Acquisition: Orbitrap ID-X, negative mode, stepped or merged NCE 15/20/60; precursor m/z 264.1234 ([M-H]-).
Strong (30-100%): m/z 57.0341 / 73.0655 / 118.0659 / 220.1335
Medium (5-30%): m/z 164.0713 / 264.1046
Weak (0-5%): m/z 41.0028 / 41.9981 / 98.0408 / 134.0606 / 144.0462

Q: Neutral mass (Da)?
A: 265.1314
Q: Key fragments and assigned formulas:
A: 220.1335 C13H18NO2-; 164.0713 C9H10NO2-; 118.0659 C8H8N-; 73.0655 C4H9O-; 57.0341 C3H5O-
Q: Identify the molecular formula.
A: C14H19NO4
Q: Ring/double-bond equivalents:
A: 6
Q: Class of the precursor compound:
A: Organic acids and derivatives / Carboxylic acids and derivatives
Q: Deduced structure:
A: CN(C(=O)OC(C)(C)C)C(C(=O)O)c1ccccc1
Q: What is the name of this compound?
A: boc-d-n-me-phg-oh
